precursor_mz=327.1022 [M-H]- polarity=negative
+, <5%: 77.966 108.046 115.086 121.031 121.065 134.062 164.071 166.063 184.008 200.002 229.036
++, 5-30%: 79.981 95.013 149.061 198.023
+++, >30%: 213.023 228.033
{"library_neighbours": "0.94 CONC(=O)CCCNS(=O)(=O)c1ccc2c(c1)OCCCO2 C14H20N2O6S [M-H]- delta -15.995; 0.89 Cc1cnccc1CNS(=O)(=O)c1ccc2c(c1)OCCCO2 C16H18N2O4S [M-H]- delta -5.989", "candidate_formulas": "C14H20N2O5S (+0.6 ppm), C12H22F2N2O2S2 (+1.2 ppm), C23H14F2 (+9.5 ppm); 70 CHNOPSFCl formulas within 10 ppm", "formula": "C14H20N2O5S", "smiles": "CNC(=O)CCCNS(=O)(=O)c1ccc2c(c1)OCCCO2", "instrument": "Bruker timsTOF Pro 2", "collision_energy": "40 eV", "ccs": "177.8"}
